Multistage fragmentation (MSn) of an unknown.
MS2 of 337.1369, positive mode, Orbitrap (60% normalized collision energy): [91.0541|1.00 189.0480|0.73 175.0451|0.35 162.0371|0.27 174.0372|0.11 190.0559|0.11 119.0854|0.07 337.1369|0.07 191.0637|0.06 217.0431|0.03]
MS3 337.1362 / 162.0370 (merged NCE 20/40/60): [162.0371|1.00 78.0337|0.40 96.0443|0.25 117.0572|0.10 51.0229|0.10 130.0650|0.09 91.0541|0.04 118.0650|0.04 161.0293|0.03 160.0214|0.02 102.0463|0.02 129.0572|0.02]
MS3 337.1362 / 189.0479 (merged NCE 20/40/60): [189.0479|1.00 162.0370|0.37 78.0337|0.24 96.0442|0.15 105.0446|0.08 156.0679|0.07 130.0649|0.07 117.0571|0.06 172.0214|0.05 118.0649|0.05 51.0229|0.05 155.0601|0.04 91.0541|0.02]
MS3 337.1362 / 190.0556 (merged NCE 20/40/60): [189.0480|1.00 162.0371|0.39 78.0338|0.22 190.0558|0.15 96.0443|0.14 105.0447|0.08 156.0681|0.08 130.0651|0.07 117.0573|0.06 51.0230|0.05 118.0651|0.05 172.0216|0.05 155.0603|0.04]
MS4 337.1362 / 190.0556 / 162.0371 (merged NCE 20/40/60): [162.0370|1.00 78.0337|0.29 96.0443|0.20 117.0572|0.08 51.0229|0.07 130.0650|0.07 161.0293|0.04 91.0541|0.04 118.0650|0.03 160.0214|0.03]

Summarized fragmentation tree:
C20H21N2OS+, minus C11H13NO gives C9H8NS+
C20H21N2OS+, minus C10H12O gives C10H9N2S+
C20H21N2OS+, minus C10H11O gives C10H10N2S+, minus CH2N gives C9H8NS+
{"adduct": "[M+H]+", "formula": "C20H20N2OS", "smiles": "CCC(C(=O)NCc1ccnc(-c2cccs2)c1)c1ccccc1"}
